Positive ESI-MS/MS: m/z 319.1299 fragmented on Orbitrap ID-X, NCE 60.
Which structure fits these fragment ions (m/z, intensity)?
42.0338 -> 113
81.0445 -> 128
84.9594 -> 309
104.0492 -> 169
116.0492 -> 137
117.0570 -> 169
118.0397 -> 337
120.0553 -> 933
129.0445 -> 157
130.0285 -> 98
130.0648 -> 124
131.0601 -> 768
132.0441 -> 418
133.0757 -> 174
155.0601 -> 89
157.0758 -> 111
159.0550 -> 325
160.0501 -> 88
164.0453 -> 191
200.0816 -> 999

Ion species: [M+H]+. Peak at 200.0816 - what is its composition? C11H10N3O+. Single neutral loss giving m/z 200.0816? C6H5N3. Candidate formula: C17H14N6O. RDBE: 14. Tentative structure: Cc1cc(NC(=O)c2ccc3nccn3n2)n(-c2ccccc2)n1.
